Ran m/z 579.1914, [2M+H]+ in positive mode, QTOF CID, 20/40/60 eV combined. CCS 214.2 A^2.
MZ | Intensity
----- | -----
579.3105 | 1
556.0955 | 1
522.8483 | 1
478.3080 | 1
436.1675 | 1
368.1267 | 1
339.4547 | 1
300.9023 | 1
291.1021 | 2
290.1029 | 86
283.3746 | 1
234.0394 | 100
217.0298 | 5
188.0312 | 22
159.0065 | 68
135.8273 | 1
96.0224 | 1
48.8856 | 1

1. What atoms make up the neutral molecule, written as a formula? C13H14F3NO3
2. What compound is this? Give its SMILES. CCC(C)N(CC(=O)O)C(=O)c1ccc(F)c(F)c1F
